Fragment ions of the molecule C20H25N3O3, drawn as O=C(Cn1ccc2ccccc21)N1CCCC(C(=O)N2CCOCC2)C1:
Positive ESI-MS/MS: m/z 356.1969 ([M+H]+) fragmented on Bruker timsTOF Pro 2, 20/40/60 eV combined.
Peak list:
Big peaks [30-100%]: 130.0656 [C9H8N+],356.1972 [C20H26N3O3+]
Mid-size peaks [5-30%]: 103.0544,144.0812 [C10H10N+],152.0710 [C8H10NO2+],211.1447 [C11H19N2O2+],241.1340 [C15H17N2O+]
Small peaks [0-5%]: 77.0387 [C6H5+],88.0759 [C4H10NO+],128.0500 [C9H6N+],132.0792 [C9H10N+],269.1291 [C16H17N2O2+]
CCS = 183.5
